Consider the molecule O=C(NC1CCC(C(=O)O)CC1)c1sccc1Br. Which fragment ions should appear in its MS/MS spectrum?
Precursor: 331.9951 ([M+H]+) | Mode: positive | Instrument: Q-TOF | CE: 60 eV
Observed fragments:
mz_values: [188.902, 81.071, 81.989, 79.055, 123.024, 77.038, 135.012, 205.925, 77.041]
intensity_values: [999, 314, 100, 78, 58, 43, 37, 29, 26]
annotation: ["C5H2BrOS+", "C6H9+", "C4H2S+", "C6H7+", null, "C6H5+", null, null, null]
Collision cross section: 165.9
